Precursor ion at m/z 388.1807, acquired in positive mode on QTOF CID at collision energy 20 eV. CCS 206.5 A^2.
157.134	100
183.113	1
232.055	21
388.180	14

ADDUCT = [M+H]+
CANDIDATE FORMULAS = C19H25N5O2S (+1.4 ppm), C18H30Cl2F3N (+6.9 ppm), C14H23ClFN9O (+9.3 ppm); 80 CHNOPSFCl formulas within 10 ppm
FORMULA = C19H25N5O2S
SMILES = Cc1cc(C)cc(-c2nnc(NC(=O)N3CCC4OCCN(C)C4C3)s2)c1
